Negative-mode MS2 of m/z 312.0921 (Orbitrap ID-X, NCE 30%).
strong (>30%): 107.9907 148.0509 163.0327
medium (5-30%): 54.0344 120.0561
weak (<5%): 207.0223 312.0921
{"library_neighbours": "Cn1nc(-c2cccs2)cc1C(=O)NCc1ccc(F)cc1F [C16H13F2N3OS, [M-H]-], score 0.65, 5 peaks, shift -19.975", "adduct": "[M-H]-", "formula": "C15H15N5OS", "groups": "amide; thiophene; pyrazole; pyrimidine", "smiles": "n1c(-c2cccs2)cc(C(=O)NCc2cc(C)ncn2)n1C"}
